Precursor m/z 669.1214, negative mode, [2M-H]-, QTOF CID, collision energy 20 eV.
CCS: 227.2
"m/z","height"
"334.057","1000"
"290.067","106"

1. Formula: C13H15F2NO5S
